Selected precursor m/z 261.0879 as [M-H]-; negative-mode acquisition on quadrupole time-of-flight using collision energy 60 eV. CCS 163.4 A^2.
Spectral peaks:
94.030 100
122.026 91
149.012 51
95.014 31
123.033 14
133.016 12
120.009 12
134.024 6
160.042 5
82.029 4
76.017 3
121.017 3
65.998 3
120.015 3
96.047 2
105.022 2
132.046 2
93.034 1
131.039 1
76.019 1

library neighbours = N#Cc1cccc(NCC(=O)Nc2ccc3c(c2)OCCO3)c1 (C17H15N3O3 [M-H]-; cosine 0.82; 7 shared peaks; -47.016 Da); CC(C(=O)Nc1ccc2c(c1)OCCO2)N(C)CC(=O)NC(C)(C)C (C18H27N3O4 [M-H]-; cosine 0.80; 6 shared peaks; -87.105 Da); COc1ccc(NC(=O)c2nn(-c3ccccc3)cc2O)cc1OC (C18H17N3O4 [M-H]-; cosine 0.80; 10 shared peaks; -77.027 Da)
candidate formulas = C13H14N2O4 (-0.7 ppm), C14H15FN2S (+4.5 ppm), C11H19O5P (-7.0 ppm); 21 CHNOPSFCl formulas within 10 ppm
formula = C13H14N2O4
precursor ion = C13H13N2O4-
fragments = 149.012 C7H3NO3-, 134.024 C7H4NO2-, 133.016 C7H3NO2-, 123.033 C6H5NO2-, 122.026 C6H4NO2-, 120.009 C6H2NO2-, 95.014 C5H3O2-, 94.030 C5H4NO-
smiles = COc1ccc(O)c(NC(=O)c2oc(C)nc2C)c1
name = N-(2-hydroxy-5-methoxyphenyl)-2,4-dimethyl-1,3-oxazole-5-carboxamide
